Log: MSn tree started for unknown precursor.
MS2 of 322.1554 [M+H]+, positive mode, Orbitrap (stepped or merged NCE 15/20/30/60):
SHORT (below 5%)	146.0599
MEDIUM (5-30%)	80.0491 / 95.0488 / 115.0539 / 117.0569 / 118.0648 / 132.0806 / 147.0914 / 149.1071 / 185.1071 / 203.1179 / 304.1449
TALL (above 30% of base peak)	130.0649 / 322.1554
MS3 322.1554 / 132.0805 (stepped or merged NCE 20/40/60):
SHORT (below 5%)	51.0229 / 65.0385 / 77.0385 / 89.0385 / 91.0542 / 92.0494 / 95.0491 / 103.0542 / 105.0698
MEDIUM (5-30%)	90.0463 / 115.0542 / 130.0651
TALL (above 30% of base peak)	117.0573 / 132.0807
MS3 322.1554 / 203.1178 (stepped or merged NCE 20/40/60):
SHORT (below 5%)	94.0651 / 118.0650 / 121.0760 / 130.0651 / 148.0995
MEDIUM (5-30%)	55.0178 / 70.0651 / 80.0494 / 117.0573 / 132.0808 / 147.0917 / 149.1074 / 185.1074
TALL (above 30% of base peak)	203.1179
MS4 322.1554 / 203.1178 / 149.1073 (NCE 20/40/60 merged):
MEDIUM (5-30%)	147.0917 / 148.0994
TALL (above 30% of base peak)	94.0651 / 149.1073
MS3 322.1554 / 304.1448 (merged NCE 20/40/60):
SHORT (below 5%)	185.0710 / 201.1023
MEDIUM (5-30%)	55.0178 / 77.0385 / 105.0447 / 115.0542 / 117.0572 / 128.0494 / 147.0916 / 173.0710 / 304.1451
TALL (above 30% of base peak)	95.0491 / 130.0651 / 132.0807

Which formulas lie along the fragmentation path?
C19H20N3O2+, minus C10H10N2O2 gives C9H10N+
C19H20N3O2+, minus C7H5NO gives C12H15N2O+, minus C3H2O gives C9H13N2+
C19H20N3O2+, minus H2O gives C19H18N3O+
FORMULA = C19H19N3O2
SMILES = O=C(C1CC(c2ccccc2)=NO1)N1CCCC1c1cccnc1
